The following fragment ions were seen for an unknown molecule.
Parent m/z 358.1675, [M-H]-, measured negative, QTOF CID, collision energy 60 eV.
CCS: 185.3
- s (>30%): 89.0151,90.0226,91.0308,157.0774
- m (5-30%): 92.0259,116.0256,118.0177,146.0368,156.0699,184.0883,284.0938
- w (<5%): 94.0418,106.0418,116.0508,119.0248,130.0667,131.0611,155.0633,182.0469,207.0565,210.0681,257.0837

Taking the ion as [M-H]-, the neutral mass is 358.1675 + 1.0073 = 359.1748 Da.
Even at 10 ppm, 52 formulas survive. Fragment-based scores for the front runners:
C21H21N5O +0.5 ppm, 100%
C13H25N7O3S +2.3 ppm, 98%
C14H26N5O4P +7.1 ppm, 96%
Fragments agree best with C21H21N5O, which has 14 rings plus double bonds and a +0.5 ppm error.
Assigned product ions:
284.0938 C17H10N5-, loss of C4H10O
184.0883 C11H10N3-, loss of C10H10N2O
157.0774 C10H9N2-, loss of C11H11N3O
156.0699 C10H8N2-, loss of C11H12N3O
146.0368 C7H4N3O-, loss of C14H16N2
116.0256 C6H2N3-, loss of C15H18N2O
91.0308 C5H3N2-, loss of C16H17N3O
90.0226 C5H2N2-, loss of C16H18N3O
89.0151 C5HN2-, loss of C16H19N3O
The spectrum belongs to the C21H21N5O compound CC1(C)CN(C(=O)c2ccc(C#N)[nH]2)C1c1nccn1Cc1ccccc1.
